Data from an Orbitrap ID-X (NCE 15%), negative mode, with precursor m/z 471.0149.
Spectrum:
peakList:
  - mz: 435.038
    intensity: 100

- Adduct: [M+Cl]-
- What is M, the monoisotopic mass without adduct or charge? 436.0456
- What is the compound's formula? C19H21BrN2O3S
- Precursor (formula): C19H21BrClN2O3S-
- Structure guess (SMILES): c1cc(Br)cc(NC(=O)c2ccc(S(=O)(=O)N(C)C3CCCC3)cc2)c1
